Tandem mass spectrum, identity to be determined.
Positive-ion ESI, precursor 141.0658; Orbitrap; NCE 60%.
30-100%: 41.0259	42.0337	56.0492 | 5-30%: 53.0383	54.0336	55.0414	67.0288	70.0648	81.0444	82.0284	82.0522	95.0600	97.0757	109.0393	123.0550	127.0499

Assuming [M+H]+, what neutral mass results? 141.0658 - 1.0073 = 140.0585 Da.
Formula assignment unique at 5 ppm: C6H8N2O2 (err -0.4 ppm, RDBE 4).
Fragment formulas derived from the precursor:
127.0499 C5H7N2O2+, loss of CH2
123.0550 C6H7N2O+, loss of water (H2O)
109.0393 C5H5N2O+, loss of CH4O
97.0757 C5H9N2+, loss of carbon dioxide (CO2)
95.0600 C5H7N2+, loss of formic acid (or H2O + CO) (CH2O2)
82.0522 C4H6N2+, loss of C2H3O2
81.0444 C4H5N2+, loss of C2H4O2
67.0288 C3H3N2+, loss of C3H6O2 (methyl acetate or propionic acid)
Solution: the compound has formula C6H8N2O2 and SMILES Cc1cc(C(=O)O)n(C)n1.
